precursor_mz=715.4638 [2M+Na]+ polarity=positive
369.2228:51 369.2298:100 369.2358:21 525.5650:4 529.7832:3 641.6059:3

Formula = C19H30N4O2
Precursor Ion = C38H60N8NaO4+
Instrument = Bruker timsTOF Pro 2
Collision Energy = 60 eV
Ccs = 271.5
